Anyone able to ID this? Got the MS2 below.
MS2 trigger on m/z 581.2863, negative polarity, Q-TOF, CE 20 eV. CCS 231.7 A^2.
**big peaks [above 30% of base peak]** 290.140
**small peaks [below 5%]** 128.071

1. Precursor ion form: [2M-H]-
2. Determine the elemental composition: C16H21NO4
3. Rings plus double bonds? 7
4. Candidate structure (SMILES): CCOc1ccc(CC(=O)N2CCC(C)(C(=O)O)C2)cc1
